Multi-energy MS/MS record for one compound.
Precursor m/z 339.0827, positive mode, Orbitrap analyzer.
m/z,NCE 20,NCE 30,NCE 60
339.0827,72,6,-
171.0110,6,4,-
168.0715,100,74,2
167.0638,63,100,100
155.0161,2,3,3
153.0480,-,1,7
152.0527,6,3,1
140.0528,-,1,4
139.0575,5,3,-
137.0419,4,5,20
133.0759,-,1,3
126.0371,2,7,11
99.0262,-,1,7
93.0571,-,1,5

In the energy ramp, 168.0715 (C8H12N2S+) starts as the base peak and 167.0638 (C8H11N2S+) ends as it.
Q: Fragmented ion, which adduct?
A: [M+H]+
Q: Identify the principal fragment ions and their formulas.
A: 168.0715 C8H12N2S+, 167.0638 C8H11N2S+, 137.0419 C8H9S+, 126.0371 C6H8NS+
Q: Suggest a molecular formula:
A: C15H18N2O3S2
Q: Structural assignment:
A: CCc1ccc(C(C)=NNS(=O)(=O)c2ccc(OC)cc2)s1
Q: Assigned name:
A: N'-[1-(5-ethyl-2-thienyl)ethylidene]-4-methoxybenzenesulfonohydrazide
